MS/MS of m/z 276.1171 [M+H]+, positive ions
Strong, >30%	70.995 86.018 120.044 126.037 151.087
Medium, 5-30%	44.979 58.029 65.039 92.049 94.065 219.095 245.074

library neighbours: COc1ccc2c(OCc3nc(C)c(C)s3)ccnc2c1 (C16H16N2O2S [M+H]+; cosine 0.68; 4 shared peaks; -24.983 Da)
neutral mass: 275.1092
candidate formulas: C8H16F3N3O4 (+1.9 ppm), C11H18FN3O2S (-2.0 ppm), C14H17N3OS (+2.1 ppm), C9H12F3N7 (-2.9 ppm), C19H14FN (-4.4 ppm); 13 CHNOPSFCl formulas within 5 ppm
formula: C14H17N3OS
fragments: 151.087 C8H11N2O+, 126.037 C6H8NS+, 120.044 C7H6NO+
groups: amide, aniline nitrogen, benzene ring, thiazole
smiles: CNC(=O)c1ccc(NCc2nc(C)c(C)s2)cc1
instrument: Orbitrap ID-X, MSn scans merged into one pseudo-MS2
collision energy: stepped or merged NCE 15/20/40/60
